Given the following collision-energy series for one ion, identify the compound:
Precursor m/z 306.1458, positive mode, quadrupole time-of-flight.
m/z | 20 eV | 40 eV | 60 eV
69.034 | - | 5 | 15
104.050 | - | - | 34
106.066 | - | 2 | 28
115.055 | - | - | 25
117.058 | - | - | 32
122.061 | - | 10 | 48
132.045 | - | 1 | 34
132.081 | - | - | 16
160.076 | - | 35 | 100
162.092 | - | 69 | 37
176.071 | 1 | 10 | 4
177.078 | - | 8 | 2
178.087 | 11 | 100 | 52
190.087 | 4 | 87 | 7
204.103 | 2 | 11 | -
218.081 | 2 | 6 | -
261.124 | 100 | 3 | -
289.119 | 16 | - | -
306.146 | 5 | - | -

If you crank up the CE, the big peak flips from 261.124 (C14H17N2O3+) to 160.076 (C10H10NO+).
By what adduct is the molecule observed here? [M+H]+
Exercise: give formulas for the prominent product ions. 289.119 C15H17N2O4+; 261.124 C14H17N2O3+; 204.103 C12H14NO2+; 190.087 C11H12NO2+; 178.087 C10H12NO2+; 176.071 C10H10NO2+; 162.092 C10H12NO+; 160.076 C10H10NO+
Composition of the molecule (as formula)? C15H19N3O4
Inferred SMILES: CC(NC(=O)COc1ccc(N2CCCC2=O)cc1)C(N)=O
